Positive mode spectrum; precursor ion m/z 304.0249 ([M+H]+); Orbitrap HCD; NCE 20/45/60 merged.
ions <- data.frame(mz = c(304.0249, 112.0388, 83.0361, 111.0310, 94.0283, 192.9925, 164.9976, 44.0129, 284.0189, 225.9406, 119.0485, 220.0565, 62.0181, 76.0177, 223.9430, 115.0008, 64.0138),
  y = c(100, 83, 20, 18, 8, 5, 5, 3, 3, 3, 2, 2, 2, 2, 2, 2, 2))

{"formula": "C12H8F3NO3S", "smiles": "c1(S(=O)(=O)c2cccc(C(F)(F)F)c2)ccc(O)cn1"}
